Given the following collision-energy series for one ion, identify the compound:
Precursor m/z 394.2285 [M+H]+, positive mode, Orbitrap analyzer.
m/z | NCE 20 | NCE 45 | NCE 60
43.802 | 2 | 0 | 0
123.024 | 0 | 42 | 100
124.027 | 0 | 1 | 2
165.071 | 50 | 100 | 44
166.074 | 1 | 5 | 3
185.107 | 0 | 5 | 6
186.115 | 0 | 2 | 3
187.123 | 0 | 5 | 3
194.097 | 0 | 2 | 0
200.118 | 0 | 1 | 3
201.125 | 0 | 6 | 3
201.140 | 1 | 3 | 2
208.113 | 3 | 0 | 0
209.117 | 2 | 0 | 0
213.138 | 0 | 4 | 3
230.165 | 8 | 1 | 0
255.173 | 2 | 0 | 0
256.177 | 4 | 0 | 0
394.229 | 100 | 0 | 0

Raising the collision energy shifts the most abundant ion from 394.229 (C24H29FN3O+) to 123.024 (C7H4FO+).
Formula	C24H28FN3O
Class	Organooxygen compounds / Carbonyl compounds
Smiles	c12c3cccc1N(C)CCN2C1CCN(CCCC(=O)c2ccc(F)cc2)CC31
Name	lumateperone
